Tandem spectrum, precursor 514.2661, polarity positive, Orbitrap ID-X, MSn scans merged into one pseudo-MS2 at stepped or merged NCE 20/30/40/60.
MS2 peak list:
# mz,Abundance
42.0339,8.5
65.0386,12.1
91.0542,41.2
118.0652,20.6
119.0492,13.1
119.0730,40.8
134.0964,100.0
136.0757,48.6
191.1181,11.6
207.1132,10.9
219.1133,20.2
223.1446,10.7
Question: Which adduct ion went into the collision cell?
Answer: [M+H]+
Question: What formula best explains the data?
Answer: C26H35N5O6
Question: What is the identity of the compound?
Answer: DAMGO
Question: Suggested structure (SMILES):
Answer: CC(NC(=O)C(N)Cc1ccc(O)cc1)C(=O)NCC(=O)N(C)C(Cc1ccccc1)C(=O)NCCO
